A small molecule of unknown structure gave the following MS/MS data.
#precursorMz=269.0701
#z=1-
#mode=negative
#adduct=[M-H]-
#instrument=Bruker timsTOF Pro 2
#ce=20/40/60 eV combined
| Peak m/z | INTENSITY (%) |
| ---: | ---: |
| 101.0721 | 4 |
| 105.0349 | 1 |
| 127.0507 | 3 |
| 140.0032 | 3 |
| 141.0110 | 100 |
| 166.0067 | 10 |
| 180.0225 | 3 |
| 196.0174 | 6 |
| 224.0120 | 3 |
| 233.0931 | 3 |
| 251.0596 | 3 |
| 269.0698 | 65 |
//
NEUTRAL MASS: 270.0771
PRECURSOR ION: C12H14ClN2O3-
FRAGMENTS: 251.0596 C12H12ClN2O2-; 233.0931 C12H13N2O3-; 224.0120 C10H7ClNO3-; 196.0174 C9H7ClNO2-; 180.0225 C9H7ClNO-; 166.0067 C8H5ClNO-; 141.0110 C7H6ClO-; 101.0721 C4H9N2O-
NEUTRAL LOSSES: H2O (water) to 251.0596; ClH (hydrogen chloride) to 233.0931; C2H7N (dimethylamine or ethylamine) to 224.0120
FORMULA: C12H15ClN2O3
RDBE: 6
GROUPS: amide; phenol; benzene ring; aryl chloride
SMILES: CCNC(=O)CNC(=O)c1cc(Cl)c(O)cc1C
